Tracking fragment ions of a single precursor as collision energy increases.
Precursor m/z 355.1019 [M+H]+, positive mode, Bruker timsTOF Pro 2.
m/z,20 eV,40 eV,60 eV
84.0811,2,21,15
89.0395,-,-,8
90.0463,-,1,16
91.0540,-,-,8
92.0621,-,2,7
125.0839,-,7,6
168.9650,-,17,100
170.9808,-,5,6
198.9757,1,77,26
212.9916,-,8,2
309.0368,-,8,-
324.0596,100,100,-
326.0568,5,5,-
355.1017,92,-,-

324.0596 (C15H19BrNO2+) dominates at low energy and 168.9650 (C7H6Br+) at high energy.
1. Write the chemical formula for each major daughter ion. 324.0596 C15H19BrNO2+, 198.9757 C8H8BrO+, 168.9650 C7H6Br+, 90.0463 C7H6+, 84.0811 C5H10N+
2. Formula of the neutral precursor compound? C16H23BrN2O2
3. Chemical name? 3-(5-bromo-2-methoxyphenyl)-1-{2-[(methylamino)methyl]pyrrolidin-1-yl}propan-1-one
4. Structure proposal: CNCC1CCCN1C(=O)CCc1cc(Br)ccc1OC
